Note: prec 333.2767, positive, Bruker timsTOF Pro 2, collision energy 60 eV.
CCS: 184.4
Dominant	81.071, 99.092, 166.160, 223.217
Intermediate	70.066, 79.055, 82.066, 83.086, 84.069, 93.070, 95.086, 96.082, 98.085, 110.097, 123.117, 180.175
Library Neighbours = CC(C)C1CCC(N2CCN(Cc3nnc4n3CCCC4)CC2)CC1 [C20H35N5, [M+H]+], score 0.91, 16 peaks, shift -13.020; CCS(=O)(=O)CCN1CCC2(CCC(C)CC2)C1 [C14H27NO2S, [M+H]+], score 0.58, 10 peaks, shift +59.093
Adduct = [M+H]+
Neutral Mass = 332.2688
Candidate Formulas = C18H32N6 (+1.7 ppm), C22H36O2 (-6.3 ppm), C18H37FN2S (+9.9 ppm); 9 CHNOPSFCl formulas within 10 ppm
Formula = C18H32N6
Fragments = 223.217 C14H27N2+, 166.160 C11H20N+, 99.092 C5H11N2+, 82.066 C5H8N+, 81.071 C6H9+
Smiles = CC(C)C1CCC(N2CCN(Cc3nnnn3C3CC3)CC2)CC1
Name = 1-[(1-cyclopropyl-1H-1,2,3,4-tetrazol-5-yl)methyl]-4-[4-(propan-2-yl)cyclohexyl]piperazine
